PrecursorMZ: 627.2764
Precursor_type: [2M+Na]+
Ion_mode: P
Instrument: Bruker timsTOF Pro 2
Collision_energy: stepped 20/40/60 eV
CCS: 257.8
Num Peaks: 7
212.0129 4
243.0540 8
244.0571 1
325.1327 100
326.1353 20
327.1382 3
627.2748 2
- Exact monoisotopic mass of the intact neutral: 302.1431
- Based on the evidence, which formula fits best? C17H19FN2O2
- Substructures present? amide, benzene ring, pyridine, aryl fluoride
- Predicted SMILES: CN(C(=O)c1cc2cc(F)ccc2nc1O)C1(C)CCCC1
